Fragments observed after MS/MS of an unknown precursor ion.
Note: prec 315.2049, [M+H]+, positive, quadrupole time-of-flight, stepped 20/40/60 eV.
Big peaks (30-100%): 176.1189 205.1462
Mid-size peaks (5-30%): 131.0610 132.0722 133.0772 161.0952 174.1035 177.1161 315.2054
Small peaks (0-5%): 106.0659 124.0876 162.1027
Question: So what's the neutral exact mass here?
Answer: 314.1967
Question: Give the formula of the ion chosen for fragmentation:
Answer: C15H23N8+
Question: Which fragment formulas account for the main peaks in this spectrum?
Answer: 205.1462 C11H17N4+; 177.1161 C9H13N4+; 176.1189 C10H14N3+; 174.1035 C10H12N3+; 133.0772 C8H9N2+
Question: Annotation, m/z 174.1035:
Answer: C10H12N3+
Question: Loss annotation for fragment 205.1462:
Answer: C4H6N4
Question: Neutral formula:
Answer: C15H22N8
Question: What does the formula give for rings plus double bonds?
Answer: 9
Question: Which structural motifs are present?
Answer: tertiary amine, aniline nitrogen, pyrrolidine
Question: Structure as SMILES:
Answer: CN(C)c1ccc(C2CCCN2Cc2nnnn2C2CC2)nn1
